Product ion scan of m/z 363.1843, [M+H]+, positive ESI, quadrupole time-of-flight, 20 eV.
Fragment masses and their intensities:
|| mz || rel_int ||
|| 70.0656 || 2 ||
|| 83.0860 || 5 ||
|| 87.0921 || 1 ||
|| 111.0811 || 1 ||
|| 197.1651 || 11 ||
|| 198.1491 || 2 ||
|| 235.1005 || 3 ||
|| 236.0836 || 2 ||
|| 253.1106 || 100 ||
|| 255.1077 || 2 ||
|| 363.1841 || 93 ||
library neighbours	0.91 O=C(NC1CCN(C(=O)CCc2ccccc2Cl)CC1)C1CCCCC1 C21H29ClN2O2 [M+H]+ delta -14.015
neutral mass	362.1761
candidate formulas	C18H32ClO3P (-2.0 ppm), C20H27ClN2O2 (+2.5 ppm), C13H29F3N4S2 (-4.3 ppm), C15H27FN4O3S (-4.9 ppm), C13H26N6O4S (+9.4 ppm); 62 CHNOPSFCl formulas within 10 ppm
formula	C20H27ClN2O2
fragments	253.1106 C13H18ClN2O+, 197.1651 C11H21N2O+, 83.0860 C6H11+
groups	amide; benzene ring; pyrrolidine; aryl chloride
smiles	O=C(CCc1ccccc1Cl)NC1CCN(C(=O)C2CCCCC2)C1
